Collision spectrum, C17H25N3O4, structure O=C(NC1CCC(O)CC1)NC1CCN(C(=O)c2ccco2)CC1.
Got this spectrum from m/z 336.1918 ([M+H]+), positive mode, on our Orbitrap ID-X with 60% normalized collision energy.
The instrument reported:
95.012=100.0% [C5H3O2+]
81.069=12.5% [C6H9+]
124.039=7.8% [C6H6NO2+]
178.086=6.5% [C10H12NO2+]
67.054=2.2% [C5H7+]
